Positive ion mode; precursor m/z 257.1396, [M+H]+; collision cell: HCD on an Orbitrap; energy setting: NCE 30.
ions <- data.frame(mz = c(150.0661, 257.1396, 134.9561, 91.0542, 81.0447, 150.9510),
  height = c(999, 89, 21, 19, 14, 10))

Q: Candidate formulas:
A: C14H16N4O (-0.3 ppm), C14H24S2 (+1.5 ppm), C9H16F4N4 (+4.7 ppm), C11H17FN4O2 (-4.8 ppm), C13H20O5 (+4.9 ppm); 7 CHNOPSFCl formulas within 5 ppm
Q: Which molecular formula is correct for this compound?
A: C14H16N4O
Q: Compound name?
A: 2-amino-N-benzyl-4,6-dimethylpyrimidine-5-carboxamide
Q: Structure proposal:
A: Cc1nc(N)nc(C)c1C(=O)NCc1ccccc1
